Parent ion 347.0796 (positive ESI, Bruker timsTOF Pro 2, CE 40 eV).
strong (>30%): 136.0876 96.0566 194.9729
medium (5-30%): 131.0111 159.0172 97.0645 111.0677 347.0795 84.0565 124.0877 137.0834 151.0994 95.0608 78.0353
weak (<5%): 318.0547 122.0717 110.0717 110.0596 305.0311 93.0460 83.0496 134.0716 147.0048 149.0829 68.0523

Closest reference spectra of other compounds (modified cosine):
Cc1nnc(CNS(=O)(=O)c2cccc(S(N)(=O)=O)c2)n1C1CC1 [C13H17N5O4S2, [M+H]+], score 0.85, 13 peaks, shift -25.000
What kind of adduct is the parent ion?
[M+H]+
Write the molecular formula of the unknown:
C13H13F3N4O2S
What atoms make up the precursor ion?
C13H14F3N4O2S+
Q: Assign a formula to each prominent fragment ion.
194.9729 C6H2F3O2S+, 131.0111 C6H2F3+, 84.0565 C3H6N3+
Annotated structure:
C1CC1n1c(C)nnc1CNS(=O)(=O)c1cc(F)c(F)c(F)c1
